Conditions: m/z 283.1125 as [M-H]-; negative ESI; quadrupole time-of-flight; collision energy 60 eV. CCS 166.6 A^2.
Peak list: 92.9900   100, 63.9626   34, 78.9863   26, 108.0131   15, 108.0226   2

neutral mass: 284.1195
precursor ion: C13H19N2O3S-
fragments: 92.9900 CH3NO2S-, 78.9863 CH3O2S-, 63.9626 O2S-
formula: C13H20N2O3S
rdbe: 5
groups: amide, sulfonamide, benzene ring
name: 2-(methylsulfamoyl)-N-(1-phenylbutyl)acetamide
smiles: CCCC(NC(=O)CS(=O)(=O)NC)c1ccccc1
